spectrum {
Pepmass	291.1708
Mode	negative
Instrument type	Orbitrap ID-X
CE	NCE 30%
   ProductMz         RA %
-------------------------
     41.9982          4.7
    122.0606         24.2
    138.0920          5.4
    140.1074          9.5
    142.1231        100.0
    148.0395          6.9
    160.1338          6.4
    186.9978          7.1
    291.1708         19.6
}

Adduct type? [M-H]-. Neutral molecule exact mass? 292.1787. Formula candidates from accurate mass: C10H25N6O2P (+1.4 ppm), C16H24N2O3 (-2.1 ppm), C9H24N8OS (-4.5 ppm); 7 CHNOPSFCl formulas within 5 ppm. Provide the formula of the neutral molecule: C16H24N2O3. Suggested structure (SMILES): C(C)C1(CO)CCN(C(=O)Nc2cccc(OC)c2)CC1.
